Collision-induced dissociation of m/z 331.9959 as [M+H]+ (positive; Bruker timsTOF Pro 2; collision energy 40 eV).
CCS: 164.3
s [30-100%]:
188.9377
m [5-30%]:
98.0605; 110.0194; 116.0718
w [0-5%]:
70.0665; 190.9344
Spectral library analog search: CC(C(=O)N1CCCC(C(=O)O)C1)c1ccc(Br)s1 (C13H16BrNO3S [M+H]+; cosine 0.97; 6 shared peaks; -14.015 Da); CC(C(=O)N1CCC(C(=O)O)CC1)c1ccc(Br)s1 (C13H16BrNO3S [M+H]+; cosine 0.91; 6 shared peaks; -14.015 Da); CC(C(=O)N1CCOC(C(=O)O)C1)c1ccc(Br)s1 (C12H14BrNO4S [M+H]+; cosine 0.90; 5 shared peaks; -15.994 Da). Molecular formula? C12H14BrNO3S. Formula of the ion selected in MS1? C12H15BrNO3S+. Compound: 1-[2-(5-bromothiophen-2-yl)propanoyl]pyrrolidine-3-carboxylic acid. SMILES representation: CC(C(=O)N1CCC(C(=O)O)C1)c1ccc(Br)s1.
